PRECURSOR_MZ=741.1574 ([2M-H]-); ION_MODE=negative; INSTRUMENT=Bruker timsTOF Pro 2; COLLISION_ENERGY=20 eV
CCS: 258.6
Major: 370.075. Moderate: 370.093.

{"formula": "C19H17NO5S", "fragments": "370.075 C19H16NO5S-"}
